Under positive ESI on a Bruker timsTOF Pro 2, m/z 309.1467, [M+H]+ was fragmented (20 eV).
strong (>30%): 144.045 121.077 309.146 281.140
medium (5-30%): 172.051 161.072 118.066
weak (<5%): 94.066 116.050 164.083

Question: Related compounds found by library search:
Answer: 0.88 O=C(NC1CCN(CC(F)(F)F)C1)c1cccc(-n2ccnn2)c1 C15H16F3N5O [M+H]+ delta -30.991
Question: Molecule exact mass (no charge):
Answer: 308.1386
Question: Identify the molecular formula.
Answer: C16H16N6O
Question: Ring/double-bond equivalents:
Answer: 12
Question: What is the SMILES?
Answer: n1ccn(-c2ccc(C(=O)NC3CCc4[nH]ncc4C3)cc2)n1
Question: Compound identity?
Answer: N-(4,5,6,7-tetrahydro-1H-indazol-5-yl)-4-(1H-1,2,3-triazol-1-yl)benzamide
